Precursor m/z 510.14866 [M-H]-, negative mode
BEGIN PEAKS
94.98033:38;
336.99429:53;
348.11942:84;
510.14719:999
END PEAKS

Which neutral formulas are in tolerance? C17H26FN5O12 (-0.5 ppm), C29H25N3O4S (-1.3 ppm), C31H26ClNO4 (+1.8 ppm), C20H34Cl2F3NO4S (+4.2 ppm); 207 CHNOPSFCl formulas within 5 ppm. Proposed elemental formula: C29H25N3O4S. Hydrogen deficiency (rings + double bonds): 19. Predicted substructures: amide, benzene ring, thiazole. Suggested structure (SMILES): Cc1ccccc1C(=O)N1CCc2cc(-c3nc(NC(=O)Cc4ccc5c(c4)OCO5)sc3C)ccc21. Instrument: Orbitrap ID-X. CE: NCE 20%.
